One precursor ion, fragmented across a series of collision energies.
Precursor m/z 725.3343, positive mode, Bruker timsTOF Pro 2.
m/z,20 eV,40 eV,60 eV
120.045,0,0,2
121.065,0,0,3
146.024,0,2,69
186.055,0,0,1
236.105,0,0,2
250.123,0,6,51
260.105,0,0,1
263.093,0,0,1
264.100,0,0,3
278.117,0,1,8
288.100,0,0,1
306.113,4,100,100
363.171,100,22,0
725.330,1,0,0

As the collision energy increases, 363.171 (C22H23N2O3+) gives way to 306.113 (C19H16NO3+) as the dominant ion.
Adduct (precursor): [2M+H]+. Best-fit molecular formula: C22H22N2O3. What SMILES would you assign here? Cc1ccc2c(CC(=O)Nc3cccc(C(=O)NC4CC4)c3)coc2c1C. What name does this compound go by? N-cyclopropyl-3-[2-(6,7-dimethyl-1-benzofuran-3-yl)acetamido]benzamide.
